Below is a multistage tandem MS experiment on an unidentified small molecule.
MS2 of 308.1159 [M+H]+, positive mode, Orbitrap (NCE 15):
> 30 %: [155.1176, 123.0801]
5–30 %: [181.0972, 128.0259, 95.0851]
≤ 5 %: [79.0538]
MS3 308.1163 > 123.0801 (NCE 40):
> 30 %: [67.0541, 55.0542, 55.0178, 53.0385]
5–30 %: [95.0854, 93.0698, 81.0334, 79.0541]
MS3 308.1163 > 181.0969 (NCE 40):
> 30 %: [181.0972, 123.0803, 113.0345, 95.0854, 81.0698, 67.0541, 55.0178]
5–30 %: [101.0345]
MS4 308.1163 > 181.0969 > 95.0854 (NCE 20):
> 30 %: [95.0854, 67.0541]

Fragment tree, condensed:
C15H19ClN3O2+ -(C7H8ClN3O)-> C8H11O+
C15H19ClN3O2+ -(C6H6ClN)-> C9H13N2O2+ -(C2H2N2O2)-> C7H11+
Question: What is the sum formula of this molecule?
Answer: C15H18ClN3O2
Question: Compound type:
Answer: N-phenylureas
Question: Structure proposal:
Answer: O=C(NNC(=O)C1C2CCCCC21)Nc1ccc(Cl)cc1
